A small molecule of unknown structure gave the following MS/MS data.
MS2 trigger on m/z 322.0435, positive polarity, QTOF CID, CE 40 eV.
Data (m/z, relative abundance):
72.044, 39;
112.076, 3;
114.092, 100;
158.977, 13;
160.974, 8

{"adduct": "[M+H]+", "formula": "C13H17Cl2NO2S", "smiles": "CN(C)C(=O)CCCS(=O)Cc1ccc(Cl)c(Cl)c1"}
